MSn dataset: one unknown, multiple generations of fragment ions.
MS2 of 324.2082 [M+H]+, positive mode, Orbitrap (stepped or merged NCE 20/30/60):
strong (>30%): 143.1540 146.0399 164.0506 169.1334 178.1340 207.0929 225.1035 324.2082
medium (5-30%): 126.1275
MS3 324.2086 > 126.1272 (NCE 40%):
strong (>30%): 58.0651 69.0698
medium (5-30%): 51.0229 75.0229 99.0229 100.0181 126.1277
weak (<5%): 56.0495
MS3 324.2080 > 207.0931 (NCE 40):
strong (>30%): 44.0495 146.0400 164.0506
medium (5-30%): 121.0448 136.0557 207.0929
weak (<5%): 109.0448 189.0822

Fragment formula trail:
C17H27FN3O2+ -(C9H11FN2O2)-> C8H16N+
C17H27FN3O2+ -(C6H15NO)-> C11H12FN2O+
What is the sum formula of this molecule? C17H26FN3O2
Give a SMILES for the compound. CN(CCNC(=O)NCC(O)c1cccc(F)c1)C1CCCC1
